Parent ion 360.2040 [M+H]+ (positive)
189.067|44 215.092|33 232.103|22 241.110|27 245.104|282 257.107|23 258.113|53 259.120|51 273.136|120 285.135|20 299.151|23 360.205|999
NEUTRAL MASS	359.1957
FORMULA	C18H25N5O3
RDBE	9
GROUPS	alcohol; methoxy; tertiary amine; aniline nitrogen; benzene ring; piperazine; pyrimidine
SMILES	COc1ccc(Nc2cc(N3CCN(CCO)CC3)ncn2)c(OC)c1
NAME	2-(4-{6-[(2,4-dimethoxyphenyl)amino]pyrimidin-4-yl}piperazin-1-yl)ethan-1-ol
INSTRUMENT	Bruker timsTOF Pro 2
COLLISION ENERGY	20/40/60 eV combined
CCS	195.3
